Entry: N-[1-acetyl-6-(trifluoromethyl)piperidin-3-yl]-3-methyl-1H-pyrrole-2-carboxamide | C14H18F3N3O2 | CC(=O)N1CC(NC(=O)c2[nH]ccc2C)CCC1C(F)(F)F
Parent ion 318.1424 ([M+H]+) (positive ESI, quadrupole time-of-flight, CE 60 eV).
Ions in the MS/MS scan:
108.045 999 C6H6NO+
80.050 236 C5H6N+
152.069 129 C6H9F3N+
78.034 40 C5H4N+
